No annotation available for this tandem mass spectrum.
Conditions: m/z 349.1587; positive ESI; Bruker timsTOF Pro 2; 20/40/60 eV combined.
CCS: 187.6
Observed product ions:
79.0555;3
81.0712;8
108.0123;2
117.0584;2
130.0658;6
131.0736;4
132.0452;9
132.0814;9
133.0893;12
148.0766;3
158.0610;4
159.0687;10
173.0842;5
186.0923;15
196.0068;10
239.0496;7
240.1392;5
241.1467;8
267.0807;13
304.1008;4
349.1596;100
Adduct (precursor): [M+H]+. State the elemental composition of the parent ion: C18H25N2O3S+. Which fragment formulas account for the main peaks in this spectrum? 267.0807 C12H15N2O3S+, 186.0923 C12H12NO+, 159.0687 C10H9NO+, 133.0893 C9H11N+, 132.0814 C9H10N+. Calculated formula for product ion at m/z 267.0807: C12H15N2O3S+. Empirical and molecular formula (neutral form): C18H24N2O3S. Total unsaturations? 8. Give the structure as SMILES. C1C=CCCC1C(=O)N1CCCc2cc(S(=O)(=O)N(C)C)ccc21.
